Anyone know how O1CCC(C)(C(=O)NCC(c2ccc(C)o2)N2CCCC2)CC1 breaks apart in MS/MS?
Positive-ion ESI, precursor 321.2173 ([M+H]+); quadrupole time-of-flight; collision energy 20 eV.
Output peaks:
72.0810:3 99.0807:33 127.0759:5 250.1444:100 321.2178:7
